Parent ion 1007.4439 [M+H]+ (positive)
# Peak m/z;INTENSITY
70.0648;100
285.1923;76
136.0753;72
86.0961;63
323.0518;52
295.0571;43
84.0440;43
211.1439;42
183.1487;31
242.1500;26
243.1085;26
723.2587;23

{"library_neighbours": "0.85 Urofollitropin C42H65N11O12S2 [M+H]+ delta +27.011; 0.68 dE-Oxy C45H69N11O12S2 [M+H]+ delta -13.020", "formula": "C43H66N12O12S2", "fragments": "285.1923 C13H25N4O3+, 242.1500 C11H20N3O3+, 136.0753 C8H10NO+, 86.0961 C5H12N+, 70.0648 C4H8N+", "rdbe": "17", "class": "Organic acids and derivatives > Carboxylic acids and derivatives > Amino acids, peptides, and analogues", "np_class": "Amino acids and Peptides > Oligopeptides", "name": "oxystin", "smiles": "CCC(C)C1NC(=O)C(Cc2ccc(O)cc2)NC(=O)C(N)CSSCC(C(=O)N2CCCC2C(=O)NC(CC(C)C)C(=O)NCC(N)=O)NC(=O)C(CC(N)=O)NC(=O)C(CCC(N)=O)NC1=O", "reported_from": "Oxystelma esculentum", "instrument": "Orbitrap ID-X", "collision_energy": "NCE 20/30/60 merged"}
